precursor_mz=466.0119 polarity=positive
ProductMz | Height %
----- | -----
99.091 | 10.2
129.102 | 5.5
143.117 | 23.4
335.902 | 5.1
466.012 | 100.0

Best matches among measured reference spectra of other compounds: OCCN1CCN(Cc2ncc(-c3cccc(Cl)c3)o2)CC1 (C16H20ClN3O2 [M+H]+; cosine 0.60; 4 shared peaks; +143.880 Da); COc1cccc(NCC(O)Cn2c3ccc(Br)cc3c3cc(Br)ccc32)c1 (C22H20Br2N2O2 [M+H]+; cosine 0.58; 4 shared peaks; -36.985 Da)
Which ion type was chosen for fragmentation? [M+H]+
Neutral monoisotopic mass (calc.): 465.0051
From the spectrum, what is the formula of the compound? C19H21Br2N3O
What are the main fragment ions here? 335.902 C13H8Br2N+, 143.117 C7H15N2O+, 129.102 C6H13N2O+, 99.091 C5H11N2+
Any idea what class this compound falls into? Benzene and substituted derivatives / Biphenyls and derivatives
In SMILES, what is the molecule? OC(CN1CCNCC1)Cn1c2ccc(Br)cc2c2cc(Br)ccc21
Instrument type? Orbitrap ID-X
Collision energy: NCE 20%
